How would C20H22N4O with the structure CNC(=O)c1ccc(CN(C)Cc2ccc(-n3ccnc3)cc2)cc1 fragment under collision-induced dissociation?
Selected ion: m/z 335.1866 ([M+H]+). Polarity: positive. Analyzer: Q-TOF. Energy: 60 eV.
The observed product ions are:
strong (>30%): 157.0765 [C10H9N2+] 158.0838 [C10H10N2+] 130.0654 [C9H8N+] 172.0875 [C10H10N3+] 186.1030 [C11H12N3+] 144.0686 [C9H8N2+]
medium (5-30%): 103.0548 [C8H7+] 90.0466 [C7H6+]
